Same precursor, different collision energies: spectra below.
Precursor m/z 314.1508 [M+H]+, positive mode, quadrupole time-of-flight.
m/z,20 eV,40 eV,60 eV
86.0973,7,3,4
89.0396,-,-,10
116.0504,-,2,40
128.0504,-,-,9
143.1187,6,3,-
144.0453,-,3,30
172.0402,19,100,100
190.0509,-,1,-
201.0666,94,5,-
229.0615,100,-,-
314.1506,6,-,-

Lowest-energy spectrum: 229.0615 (C12H9N2O3+) on top. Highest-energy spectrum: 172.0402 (C10H6NO2+) on top.
Fragments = 229.0615 C12H9N2O3+; 201.0666 C11H9N2O2+; 172.0402 C10H6NO2+; 144.0453 C9H6NO+; 116.0504 C8H6N+
Formula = C17H19N3O3
Smiles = CC1CCN(C(=O)CNC(=O)c2c[nH]c3ccccc3c2=O)C1
